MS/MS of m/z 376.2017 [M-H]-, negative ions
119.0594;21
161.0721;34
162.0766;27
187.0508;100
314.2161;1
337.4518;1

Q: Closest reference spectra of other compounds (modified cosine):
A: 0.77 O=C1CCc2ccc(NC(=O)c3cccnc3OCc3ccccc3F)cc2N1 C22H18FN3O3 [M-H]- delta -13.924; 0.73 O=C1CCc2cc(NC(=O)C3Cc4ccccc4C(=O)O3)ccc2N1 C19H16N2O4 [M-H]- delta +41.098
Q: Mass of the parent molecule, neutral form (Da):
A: 377.2103
Q: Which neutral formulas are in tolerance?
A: C16H24FN9O (+0.5 ppm), C12H29F2N5O6 (+1.0 ppm), C23H27N3O2 (-3.6 ppm), C16H29F2N5OS (+7.7 ppm); 43 CHNOPSFCl formulas within 10 ppm
Q: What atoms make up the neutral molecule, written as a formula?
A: C23H27N3O2
Q: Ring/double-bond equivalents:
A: 12
Q: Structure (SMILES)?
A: CC1(C(=O)Nc2ccc3c(c2)NC(=O)CC3)CCN(Cc2ccccc2)CC1
Q: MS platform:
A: Bruker timsTOF Pro 2
Q: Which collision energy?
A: 60 eV
Q: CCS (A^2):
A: 229.2
